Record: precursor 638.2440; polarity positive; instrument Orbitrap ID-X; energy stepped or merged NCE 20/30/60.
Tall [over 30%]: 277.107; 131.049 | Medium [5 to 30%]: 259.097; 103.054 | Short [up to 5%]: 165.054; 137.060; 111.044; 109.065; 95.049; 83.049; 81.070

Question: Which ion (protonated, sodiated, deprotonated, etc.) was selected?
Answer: [M+NH4]+
Question: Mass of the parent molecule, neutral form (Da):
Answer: 620.2105
Question: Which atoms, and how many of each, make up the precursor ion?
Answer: C30H40NO14+
Question: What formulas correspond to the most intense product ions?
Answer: 277.107 C15H17O5+; 131.049 C9H7O+; 103.054 C8H7+
Question: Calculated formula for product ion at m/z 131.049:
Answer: C9H7O+
Question: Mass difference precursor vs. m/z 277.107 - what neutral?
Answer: C15H23NO9
Question: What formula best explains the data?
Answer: C30H36O14
Question: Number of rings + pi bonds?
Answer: 13
Question: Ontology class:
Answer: Lipids and lipid-like molecules > Prenol lipids > Terpene glycosides
Question: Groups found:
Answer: ester, ketone, alcohol, glycoside, benzene ring
Question: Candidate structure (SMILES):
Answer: CC1=CC(=O)C2(OC3OC(C)C(O)C(O)C3OC(=O)C=Cc3ccccc3)C=COC(OC3OC(CO)C(O)C(O)C3O)C12
